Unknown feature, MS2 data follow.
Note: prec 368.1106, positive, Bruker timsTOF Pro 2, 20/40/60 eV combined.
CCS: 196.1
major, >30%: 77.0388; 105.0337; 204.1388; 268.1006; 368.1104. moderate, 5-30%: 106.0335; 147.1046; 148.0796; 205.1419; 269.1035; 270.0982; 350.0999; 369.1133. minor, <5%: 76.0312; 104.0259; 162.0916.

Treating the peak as [M+H]+ leaves a neutral of 368.1106 - 1.0073 = 367.1033 Da.
Neutral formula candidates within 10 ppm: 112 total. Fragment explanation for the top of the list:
C13H22FN3O4S2 -0.7 ppm, 94%
C11H16F3N7O2S -1.4 ppm, 94%
C16H21N3O3S2 +2.4 ppm, 94%
Result: C16H21N3O3S2 (+2.4 ppm, RDBE 8). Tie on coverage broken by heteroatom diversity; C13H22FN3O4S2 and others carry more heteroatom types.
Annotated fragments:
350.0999 C16H20N3O2S2+, loss of water (H2O)
268.1006 C13H18NO3S+, loss of C3H4N2S
148.0796 C6H14NOS+, loss of C10H8N2O2S
105.0337 C7H5O+, loss of C9H17N3O2S2; benzoyl
77.0388 C6H5+, loss of C10H17N3O3S2; phenyl
76.0312 C6H4+, loss of C10H18N3O3S2
Bond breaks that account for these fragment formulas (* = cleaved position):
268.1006 *C(=O)c1ccc(S(=O)(=O)N(CCC)CCC)cc1
105.0337 *C(=O)c1ccc(*)cc1
77.0388 *c1ccc(*)cc1
76.0312 *c1ccc(*)cc1
The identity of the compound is CCCN(CCC)S(=O)(=O)c1ccc(C(=O)Nc2nccs2)cc1, formula C16H21N3O3S2.
